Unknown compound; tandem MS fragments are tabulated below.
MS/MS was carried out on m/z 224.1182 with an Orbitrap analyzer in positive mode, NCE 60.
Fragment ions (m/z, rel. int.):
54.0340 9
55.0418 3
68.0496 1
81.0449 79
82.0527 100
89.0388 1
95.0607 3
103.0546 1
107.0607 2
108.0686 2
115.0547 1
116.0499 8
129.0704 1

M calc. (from [M+H]+): 224.1182 - 1.0073 = 223.1109 Da
Candidate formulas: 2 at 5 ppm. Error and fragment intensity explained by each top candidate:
C14H13N3 -0.1 ppm, 100%
C6H17N5O2S +2.8 ppm, 53%
m/z 116.0499 is explained by C14H13N3 as C8H6N+; no subformula of C6H17N5O2S matches it.
Highest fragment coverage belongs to C14H13N3, which deviates by -0.1 ppm and has RDBE 10.
Product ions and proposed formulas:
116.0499 C8H6N+, loss of C6H8N2
95.0607 C5H7N2+, loss of C9H7N
82.0527 C4H6N2+, loss of C10H8N
81.0449 C4H5N2+, loss of C10H9N
Which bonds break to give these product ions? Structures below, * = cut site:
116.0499 *C(*)c1ccc(C#N)cc1
95.0607 *CCc1cncn1*
82.0527 *Cc1cncn1*
81.0449 *Cc1cncn1*
Output: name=Fadrozole; formula=C14H13N3; smiles=N#Cc1ccc(C2CCCc3cncn32)cc1
Is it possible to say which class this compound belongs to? Organoheterocyclic compounds > Imidazopyridines
